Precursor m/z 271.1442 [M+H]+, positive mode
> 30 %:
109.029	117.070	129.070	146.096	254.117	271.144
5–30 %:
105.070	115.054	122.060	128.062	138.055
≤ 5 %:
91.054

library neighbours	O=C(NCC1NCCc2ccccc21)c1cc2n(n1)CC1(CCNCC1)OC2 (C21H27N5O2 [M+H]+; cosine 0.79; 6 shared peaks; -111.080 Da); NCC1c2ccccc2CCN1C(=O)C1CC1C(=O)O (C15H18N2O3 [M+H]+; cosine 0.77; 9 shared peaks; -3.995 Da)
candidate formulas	C16H18N2O2 (+0.4 ppm), C8H20ClFN6O (-0.7 ppm), C9H18N8S (-2.2 ppm), C13H22ClF3 (+2.6 ppm); 10 CHNOPSFCl formulas within 5 ppm
formula	C16H18N2O2
rdbe	9
instrument	Orbitrap ID-X
collision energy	stepped or merged NCE 20/30/60
